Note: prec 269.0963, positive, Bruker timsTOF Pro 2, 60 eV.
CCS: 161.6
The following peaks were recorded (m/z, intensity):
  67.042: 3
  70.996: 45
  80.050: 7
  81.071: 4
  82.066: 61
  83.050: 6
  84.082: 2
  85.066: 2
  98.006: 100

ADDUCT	[M+H]+
FORMULA	C12H16N2O3S
SMILES	O=C(O)CC1CCN(C(=O)Cc2cscn2)CC1
